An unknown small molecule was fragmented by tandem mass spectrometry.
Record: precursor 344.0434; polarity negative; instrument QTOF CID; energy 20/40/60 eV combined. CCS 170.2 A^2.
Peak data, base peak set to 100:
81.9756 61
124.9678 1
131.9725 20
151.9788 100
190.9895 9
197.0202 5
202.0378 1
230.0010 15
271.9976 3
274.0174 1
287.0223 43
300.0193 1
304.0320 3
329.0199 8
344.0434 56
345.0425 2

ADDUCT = [M-H]-
NEUTRAL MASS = 345.0507
PRECURSOR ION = C12H9F3N5O2S-
FRAGMENTS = 329.0199 C11H6F3N5O2S-; 151.9788 C4HF3NS-; 131.9725 C4F2NS-; 81.9756 C3NS-
NEUTRAL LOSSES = CH3 (a methyl radical) to 329.0199
FORMULA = C12H10F3N5O2S
RDBE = 9
GROUPS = imidazole, thiazole, pyrimidine, trifluoromethyl
SMILES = Cn1c(=O)c2c(ncn2Cc2nc(C(F)(F)F)cs2)n(C)c1=O
